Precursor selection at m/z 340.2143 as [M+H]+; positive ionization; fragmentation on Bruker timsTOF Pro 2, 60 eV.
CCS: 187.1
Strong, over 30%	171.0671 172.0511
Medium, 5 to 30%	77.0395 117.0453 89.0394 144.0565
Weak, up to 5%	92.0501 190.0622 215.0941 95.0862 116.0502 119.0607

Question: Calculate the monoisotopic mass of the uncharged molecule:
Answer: 339.2059
Question: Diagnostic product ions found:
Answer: 77.0395 = phenyl
Question: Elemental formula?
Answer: C19H25N5O
Question: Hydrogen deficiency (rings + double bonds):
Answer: 10
Question: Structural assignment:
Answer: n1cn(-c2ccccc2)nc1C(=O)N1CCN(C)CC12CCCCC2
